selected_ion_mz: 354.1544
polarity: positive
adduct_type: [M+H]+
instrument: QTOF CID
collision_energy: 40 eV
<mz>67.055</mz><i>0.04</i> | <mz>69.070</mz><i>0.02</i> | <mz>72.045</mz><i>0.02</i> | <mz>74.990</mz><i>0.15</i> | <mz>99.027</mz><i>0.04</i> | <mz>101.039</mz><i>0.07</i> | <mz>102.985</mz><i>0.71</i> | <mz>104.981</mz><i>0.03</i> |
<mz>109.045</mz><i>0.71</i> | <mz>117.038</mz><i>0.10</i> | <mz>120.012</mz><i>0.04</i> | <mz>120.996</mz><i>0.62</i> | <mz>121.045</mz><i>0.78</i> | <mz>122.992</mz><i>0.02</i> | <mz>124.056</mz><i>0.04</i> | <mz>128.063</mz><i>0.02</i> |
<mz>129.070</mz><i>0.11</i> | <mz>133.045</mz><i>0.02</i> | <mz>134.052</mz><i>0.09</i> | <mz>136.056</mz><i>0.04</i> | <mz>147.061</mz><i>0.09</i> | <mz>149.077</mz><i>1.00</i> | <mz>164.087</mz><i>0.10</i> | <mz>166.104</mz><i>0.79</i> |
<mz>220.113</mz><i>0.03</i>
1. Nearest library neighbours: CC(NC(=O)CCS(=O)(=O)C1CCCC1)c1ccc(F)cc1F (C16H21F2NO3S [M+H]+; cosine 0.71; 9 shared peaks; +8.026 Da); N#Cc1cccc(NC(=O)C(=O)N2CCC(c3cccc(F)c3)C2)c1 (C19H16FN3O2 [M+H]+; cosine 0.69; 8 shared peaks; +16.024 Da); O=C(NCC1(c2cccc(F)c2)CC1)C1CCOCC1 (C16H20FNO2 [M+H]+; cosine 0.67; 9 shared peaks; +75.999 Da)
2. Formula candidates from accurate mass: C18H22ClF2N3 (+0.3 ppm), C18H24FNO3S (+2.9 ppm), C10H20FN7O6 (+3.4 ppm), C8H22F3N7O3S (+4.1 ppm), C17H24ClN3O3 (-9.9 ppm); 54 CHNOPSFCl formulas within 10 ppm
3. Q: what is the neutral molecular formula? C18H24FNO3S
4. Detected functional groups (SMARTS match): amide, sulfone, benzene ring, aryl fluoride
5. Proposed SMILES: O=C(CCS(=O)(=O)C1CCCC1)NCC1(c2ccc(F)cc2)CC1
